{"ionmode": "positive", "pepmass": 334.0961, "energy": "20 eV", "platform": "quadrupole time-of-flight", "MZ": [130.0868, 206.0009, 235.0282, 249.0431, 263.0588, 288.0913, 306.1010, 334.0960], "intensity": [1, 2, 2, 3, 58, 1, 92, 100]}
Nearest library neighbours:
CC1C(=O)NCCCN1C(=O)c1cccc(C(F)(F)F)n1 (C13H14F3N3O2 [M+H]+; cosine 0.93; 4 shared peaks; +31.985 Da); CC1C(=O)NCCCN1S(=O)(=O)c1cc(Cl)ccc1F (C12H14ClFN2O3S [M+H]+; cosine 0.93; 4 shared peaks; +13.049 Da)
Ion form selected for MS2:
[M+H]+
What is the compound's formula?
C16H16ClN3O3
Exercise: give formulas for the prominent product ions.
306.1010 C15H17ClN3O2+; 263.0588 C13H12ClN2O2+
Inferred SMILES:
CC1C(=O)NCCCN1C(=O)c1coc(-c2ccccc2Cl)n1
